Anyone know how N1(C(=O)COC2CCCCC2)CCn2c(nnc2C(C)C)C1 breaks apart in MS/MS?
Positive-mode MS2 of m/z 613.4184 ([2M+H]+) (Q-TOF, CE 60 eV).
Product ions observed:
High, > 30 %: m/z 307.213 [C16H27N4O2+] / 225.134 [C10H17N4O2+] / 167.129 [C8H15N4+]
Low, ≤ 5 %: m/z 179.130 [C9H15N4+] / 124.087 [C6H10N3+]
CCS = 256.8
